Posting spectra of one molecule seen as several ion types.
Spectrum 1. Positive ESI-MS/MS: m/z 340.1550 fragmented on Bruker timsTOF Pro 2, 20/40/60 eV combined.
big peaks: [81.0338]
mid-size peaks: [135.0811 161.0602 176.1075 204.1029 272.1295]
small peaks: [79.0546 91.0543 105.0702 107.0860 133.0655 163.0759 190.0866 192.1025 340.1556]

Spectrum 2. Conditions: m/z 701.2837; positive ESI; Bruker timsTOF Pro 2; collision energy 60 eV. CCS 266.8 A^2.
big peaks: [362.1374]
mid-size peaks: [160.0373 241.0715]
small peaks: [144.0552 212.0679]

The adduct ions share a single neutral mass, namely 339.1477 from 340.1550 as [M+H]+, 339.1472 from 701.2837 as [2M+Na]+.
- Determine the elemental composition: C20H21NO4
- Major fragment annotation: from the [2M+Na]+ precursor, 362.1374 C20H21NNaO4+; 212.0679 C11H11NNaO2+; 160.0373 C7H7NNaO2+
- Give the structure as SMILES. CCc1ccc(OCC(=O)N(Cc2ccco2)Cc2ccco2)cc1
